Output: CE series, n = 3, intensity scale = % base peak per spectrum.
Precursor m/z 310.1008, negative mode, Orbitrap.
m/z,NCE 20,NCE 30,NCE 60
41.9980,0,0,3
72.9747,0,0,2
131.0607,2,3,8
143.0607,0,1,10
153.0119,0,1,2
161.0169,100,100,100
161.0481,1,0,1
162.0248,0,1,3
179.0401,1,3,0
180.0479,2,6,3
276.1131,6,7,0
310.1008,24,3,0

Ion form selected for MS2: [M-H]-
Composition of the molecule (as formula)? C17H17N3OS
Connectivity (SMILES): O=C(CSCc1nc2ccccc2[nH]1)NCc1ccccc1
Proper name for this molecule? 2-[(1H-benzimidazol-2-ylmethyl)sulfanyl]-N-benzylacetamide
